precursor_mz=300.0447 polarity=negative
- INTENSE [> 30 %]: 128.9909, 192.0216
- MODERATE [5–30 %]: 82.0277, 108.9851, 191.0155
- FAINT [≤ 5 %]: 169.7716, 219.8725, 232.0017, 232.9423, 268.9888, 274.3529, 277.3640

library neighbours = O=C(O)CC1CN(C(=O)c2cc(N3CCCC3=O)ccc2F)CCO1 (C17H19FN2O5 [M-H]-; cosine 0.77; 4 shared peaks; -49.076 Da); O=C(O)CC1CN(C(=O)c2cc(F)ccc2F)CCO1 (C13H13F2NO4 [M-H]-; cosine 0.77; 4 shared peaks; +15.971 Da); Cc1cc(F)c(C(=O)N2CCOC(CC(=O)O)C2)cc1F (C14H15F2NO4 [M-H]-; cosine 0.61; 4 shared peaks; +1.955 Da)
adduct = [M-H]-
formula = C13H13ClFNO4
fragments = 192.0216 C10H7ClNO-; 128.9909 C6H3ClF-; 108.9851 C6H2Cl-
smiles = O=C(O)CC1CN(C(=O)c2ccc(Cl)cc2F)CCO1
instrument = Bruker timsTOF Pro 2
collision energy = 40 eV
ccs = 174.2
